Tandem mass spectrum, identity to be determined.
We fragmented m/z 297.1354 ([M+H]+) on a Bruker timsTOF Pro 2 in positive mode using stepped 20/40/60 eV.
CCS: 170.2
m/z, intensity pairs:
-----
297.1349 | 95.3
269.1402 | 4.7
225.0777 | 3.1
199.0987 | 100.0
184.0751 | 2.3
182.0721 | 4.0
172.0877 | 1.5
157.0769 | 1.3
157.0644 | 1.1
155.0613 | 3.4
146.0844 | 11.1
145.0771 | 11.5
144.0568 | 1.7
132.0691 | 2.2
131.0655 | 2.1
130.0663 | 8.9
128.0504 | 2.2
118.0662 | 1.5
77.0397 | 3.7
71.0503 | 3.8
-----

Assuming [M+H]+, subtracting the adduct gives 297.1354 - 1.0073 = 296.1281 Da for the neutral.
29 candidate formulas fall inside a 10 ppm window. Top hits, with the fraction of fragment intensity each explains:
C16H16N4O2 +2.7 ppm, 99%
C9H13FN10O +7.9 ppm, 99%
C11H14F2N8 -9.5 ppm, 90%
Tie-break: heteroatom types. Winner C16H16N4O2 (+2.7 ppm, RDBE 11); runner-up C9H13FN10O needs more element kinds.
Top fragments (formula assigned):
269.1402 C15H17N4O+, loss of carbon monoxide (CO)
225.0777 C12H9N4O+, loss of C4H8O
199.0987 C11H11N4+, loss of C5H6O2
182.0721 C11H8N3+, loss of C5H9NO2
155.0613 C10H7N2+, loss of C6H10N2O2
77.0397 C6H5+, loss of C10H12N4O2; phenyl
71.0503 C4H7O+, loss of C12H10N4O
We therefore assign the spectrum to Cc1c(C#N)nn(-c2ccccc2)c1NC(=O)C1CCCO1, a compound of formula C16H16N4O2.
